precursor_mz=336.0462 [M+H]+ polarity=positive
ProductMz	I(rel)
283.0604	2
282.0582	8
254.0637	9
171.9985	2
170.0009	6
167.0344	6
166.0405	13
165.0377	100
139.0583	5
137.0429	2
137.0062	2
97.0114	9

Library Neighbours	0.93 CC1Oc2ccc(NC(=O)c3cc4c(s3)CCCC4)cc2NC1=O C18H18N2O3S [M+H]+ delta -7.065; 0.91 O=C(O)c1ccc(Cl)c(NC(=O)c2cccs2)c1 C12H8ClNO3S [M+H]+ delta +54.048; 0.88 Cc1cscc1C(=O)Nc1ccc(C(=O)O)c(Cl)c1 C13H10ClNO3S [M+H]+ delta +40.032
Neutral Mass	335.0383
Candidate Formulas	C9H20Cl2N3O2PS (-0.5 ppm), C16H14ClNO3S (+1.9 ppm), C11H8F3N3O6 (+7.2 ppm), C16H11ClFNO4 (+8.5 ppm); 98 CHNOPSFCl formulas within 10 ppm
Formula	C16H14ClNO3S
Smiles	O=C(O)c1ccc(Cl)c(NC(=O)c2cc3c(s2)CCCC3)c1
Name	4-chloro-3-(4,5,6,7-tetrahydro-1-benzothiophene-2-amido)benzoic acid
Instrument	Bruker timsTOF Pro 2
Collision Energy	40 eV
Ccs	178.5
